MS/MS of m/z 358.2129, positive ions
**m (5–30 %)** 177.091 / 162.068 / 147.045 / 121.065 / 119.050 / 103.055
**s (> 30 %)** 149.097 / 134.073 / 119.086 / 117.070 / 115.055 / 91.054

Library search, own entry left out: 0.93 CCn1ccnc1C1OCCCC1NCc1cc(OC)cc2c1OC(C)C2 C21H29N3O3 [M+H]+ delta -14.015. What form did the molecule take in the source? [M+H]+. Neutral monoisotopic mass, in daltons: 357.2052. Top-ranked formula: C20H27N3O3. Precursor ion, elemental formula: C20H28N3O3+. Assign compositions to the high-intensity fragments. 119.086 C9H11+; 117.070 C9H9+; 91.054 C7H7+. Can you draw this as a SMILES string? c1(OC)cc(CNC2CCCOC2c2cnn(C)c2)c2c(c1)CC(C)O2. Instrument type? Bruker timsTOF Pro 2. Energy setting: 60 eV. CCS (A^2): 186.6.
